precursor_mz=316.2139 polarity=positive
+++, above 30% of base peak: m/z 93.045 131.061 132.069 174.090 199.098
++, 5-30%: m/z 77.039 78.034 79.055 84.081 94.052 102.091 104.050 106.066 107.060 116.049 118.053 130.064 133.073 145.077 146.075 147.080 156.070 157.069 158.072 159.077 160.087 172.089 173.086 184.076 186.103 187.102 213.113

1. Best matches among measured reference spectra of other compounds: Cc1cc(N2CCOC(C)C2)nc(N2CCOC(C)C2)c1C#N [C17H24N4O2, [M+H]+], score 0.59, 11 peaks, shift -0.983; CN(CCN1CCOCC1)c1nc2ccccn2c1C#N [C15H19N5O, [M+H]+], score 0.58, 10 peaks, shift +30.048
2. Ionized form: [M+H]+
3. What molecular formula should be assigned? C17H25N5O
4. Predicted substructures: alcohol, tertiary amine, pyridine, piperazine, pyrazole
5. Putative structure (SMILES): C(O)CN1C(C)CN(c2cccc(-n3cc(C)cn3)n2)CC1C
6. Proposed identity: 2-[(2R,6S)-2,6-dimethyl-4-[6-(4-methyl-1H-pyrazol-1-yl)pyridin-2-yl]piperazin-1-yl]ethan-1-ol
7. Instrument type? Bruker timsTOF Pro 2
8. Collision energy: 60 eV
9. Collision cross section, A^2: 170.7
